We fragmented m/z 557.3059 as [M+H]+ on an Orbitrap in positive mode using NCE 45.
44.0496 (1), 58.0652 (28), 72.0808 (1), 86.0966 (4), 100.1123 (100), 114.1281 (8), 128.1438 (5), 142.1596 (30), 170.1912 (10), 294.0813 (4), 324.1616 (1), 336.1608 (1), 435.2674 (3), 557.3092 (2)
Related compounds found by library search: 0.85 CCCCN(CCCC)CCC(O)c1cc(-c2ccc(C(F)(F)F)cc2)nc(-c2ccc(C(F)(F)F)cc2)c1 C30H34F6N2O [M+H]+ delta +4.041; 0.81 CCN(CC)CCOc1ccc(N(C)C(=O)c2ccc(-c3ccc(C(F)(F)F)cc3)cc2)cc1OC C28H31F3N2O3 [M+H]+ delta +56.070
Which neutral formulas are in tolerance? C31H44N2O5S (+2.8 ppm), C28H45F5O3S (-4.2 ppm), C30H43F3O6 (-4.6 ppm); 135 CHNOPSFCl formulas within 5 ppm
Empirical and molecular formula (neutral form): C31H44N2O5S
MS2 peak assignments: 170.1912 C11H24N+; 142.1596 C9H20N+; 128.1438 C8H18N+; 114.1281 C7H16N+; 100.1123 C6H14N+
Compound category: Carbonyl compounds
Connectivity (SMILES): CCCCc1oc2ccc(NS(C)(=O)=O)cc2c1C(=O)c1ccc(OCCCN(CCCC)CCCC)cc1
Chemical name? Dronedarone
